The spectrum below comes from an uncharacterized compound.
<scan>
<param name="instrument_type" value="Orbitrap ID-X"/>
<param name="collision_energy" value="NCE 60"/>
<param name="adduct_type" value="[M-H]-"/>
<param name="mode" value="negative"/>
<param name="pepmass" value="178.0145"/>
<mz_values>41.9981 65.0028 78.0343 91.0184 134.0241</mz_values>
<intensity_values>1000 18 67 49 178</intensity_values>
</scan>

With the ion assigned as [M-H]-, the free molecule has mass 178.0145 + 1.0073 = 179.0218.
Of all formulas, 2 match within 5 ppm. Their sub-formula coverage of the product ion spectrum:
C8H5NO4 -0.5 ppm, 100%
C6H7F2NOS +0.8 ppm, 86%
The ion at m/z 134.0241 discriminates the candidates: C8H5NO4 gives C7H4NO2-, while C6H7F2NOS offers no subformula.
With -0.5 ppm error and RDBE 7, C8H5NO4 fits the fragments better than the alternatives.
Fragment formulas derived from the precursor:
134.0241 C7H4NO2-, loss of carbon dioxide (CO2)
41.9981 CNO-, loss of C7H4O3; cyanate
Result: 2-oxo-2,3-dihydro-1,3-benzoxazole-7-carboxylic acid | C8H5NO4 | O=C(O)c1cccc2[nH]c(=O)oc12
